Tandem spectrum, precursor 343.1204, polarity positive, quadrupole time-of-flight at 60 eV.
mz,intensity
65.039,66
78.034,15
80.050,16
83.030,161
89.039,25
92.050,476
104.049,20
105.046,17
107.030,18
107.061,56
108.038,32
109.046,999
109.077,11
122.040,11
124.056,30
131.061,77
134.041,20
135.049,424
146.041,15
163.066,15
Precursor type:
[M+H]+
Q: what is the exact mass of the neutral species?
342.1128
Formula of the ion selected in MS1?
C17H16FN4O3+
Note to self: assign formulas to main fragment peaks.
109.046 C7H6F+
m/z 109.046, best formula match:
C7H6F+
What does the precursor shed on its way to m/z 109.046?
C10H10N4O3
Diagnostic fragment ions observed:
109.046 = fluorobenzyl
Which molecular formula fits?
C17H15FN4O3
DBE:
12
Functional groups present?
amide, benzene ring, pyridine, aryl fluoride
Which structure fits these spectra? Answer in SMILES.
O=C(Cn1c(Cc2ccc(F)cc2)noc1=O)NCc1ccccn1
